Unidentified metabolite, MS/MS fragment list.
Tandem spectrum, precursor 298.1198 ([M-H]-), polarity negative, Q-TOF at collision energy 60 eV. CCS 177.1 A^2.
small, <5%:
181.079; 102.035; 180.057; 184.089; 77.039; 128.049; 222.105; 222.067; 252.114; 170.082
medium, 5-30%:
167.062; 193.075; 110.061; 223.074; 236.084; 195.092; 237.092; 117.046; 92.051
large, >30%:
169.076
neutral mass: 299.1270
precursor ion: C16H16N3O3-
formula: C16H17N3O3
name: 2-[N-methyl-1-(4-methyl-2-phenylpyrimidin-5-yl)formamido]propanoic acid
smiles: Cc1nc(-c2ccccc2)ncc1C(=O)N(C)C(C)C(=O)O
